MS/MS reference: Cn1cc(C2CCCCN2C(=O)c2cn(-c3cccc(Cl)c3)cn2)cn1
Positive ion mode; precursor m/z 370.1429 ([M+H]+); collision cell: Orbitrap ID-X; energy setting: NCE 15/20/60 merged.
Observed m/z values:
| m/z | rel. int. |
|---|---|
| 95.060 | 48 |
| 108.080 | 27 |
| 138.010 | 33 |
| 142.052 | 20 |
| 149.107 | 999 |
| 150.010 | 84 |
| 177.021 | 24 |
| 205.017 | 21 |
| 222.043 | 87 |
| 223.027 | 605 |
| 288.090 | 72 |
| 370.143 | 23 |
